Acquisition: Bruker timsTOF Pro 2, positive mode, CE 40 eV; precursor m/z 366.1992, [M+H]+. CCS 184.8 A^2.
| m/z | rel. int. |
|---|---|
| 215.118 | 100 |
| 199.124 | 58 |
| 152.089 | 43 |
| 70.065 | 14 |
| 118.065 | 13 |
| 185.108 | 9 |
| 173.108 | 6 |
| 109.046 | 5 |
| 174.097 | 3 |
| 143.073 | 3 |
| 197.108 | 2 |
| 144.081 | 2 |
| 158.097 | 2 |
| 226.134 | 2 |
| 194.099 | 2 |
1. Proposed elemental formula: C19H25F2N3O2
2. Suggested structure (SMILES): Cc1nn(-c2ccccc2)c(C)c1C1COCCN1CCOCC(F)F
